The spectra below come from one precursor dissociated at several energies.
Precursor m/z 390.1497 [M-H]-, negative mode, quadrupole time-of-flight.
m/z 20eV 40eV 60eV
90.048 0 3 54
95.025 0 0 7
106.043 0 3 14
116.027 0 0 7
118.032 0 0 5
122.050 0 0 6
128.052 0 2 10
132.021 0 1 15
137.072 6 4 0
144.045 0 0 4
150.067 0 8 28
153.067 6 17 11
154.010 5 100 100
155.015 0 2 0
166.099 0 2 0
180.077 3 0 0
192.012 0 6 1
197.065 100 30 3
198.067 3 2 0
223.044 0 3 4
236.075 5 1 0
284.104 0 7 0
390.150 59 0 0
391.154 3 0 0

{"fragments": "197.065 C10H13O2S-, 150.067 C7H8N3O-, 132.021 C6H2N3O-, 128.052 C9H6N-, 90.048 C7H6-", "formula": "C19H25N3O4S", "smiles": "Cc1noc(C2CCCN(C(=O)Cc3ccc(S(=O)(=O)C(C)C)cc3)C2)n1"}
